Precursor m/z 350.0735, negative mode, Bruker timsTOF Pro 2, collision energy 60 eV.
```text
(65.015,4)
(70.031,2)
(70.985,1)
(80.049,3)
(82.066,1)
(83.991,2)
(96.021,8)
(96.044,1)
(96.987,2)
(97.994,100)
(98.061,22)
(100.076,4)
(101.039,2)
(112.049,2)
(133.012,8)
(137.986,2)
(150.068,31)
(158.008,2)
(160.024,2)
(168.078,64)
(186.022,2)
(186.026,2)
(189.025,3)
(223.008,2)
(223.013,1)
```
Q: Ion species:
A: [M-H]-
Q: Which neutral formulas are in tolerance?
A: C16H18ClN3O2S (-0.1 ppm), C9H18ClN9S2 (-2.1 ppm), C17H10F5N3 (+3.7 ppm), C14H17N5O2S2 (-4.5 ppm), C19H14ClN3O2 (+9.5 ppm); 108 CHNOPSFCl formulas within 10 ppm
Q: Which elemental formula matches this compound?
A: C16H18ClN3O2S
Q: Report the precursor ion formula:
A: C16H17ClN3O2S-
Q: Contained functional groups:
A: alcohol; urea; benzene ring; piperidine; thiazole; aryl chloride
Q: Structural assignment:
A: O=C(Nc1ncc(Cc2ccccc2Cl)s1)N1CCCC(O)C1
